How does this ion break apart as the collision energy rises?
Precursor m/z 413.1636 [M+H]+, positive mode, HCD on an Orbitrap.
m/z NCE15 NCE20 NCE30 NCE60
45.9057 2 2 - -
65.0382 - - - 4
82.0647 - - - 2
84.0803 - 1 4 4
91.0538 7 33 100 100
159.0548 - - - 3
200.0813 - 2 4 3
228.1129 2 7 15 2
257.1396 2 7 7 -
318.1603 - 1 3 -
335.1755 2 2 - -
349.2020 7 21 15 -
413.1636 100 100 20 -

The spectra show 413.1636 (C21H25N4O3S+) as the strongest signal at low energy, with 91.0538 (C7H7+) taking its place at high energy.
fragments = 228.1129 C13H14N3O+, 91.0538 C7H7+
formula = C21H24N4O3S
smiles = CN(C1CCN(c2nc3ccccc3c(=O)n2C)C1)S(=O)(=O)Cc1ccccc1
name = N-methyl-N-[1-(3-methyl-4-oxo-3,4-dihydroquinazolin-2-yl)pyrrolidin-3-yl]-1-phenylmethanesulfonamide
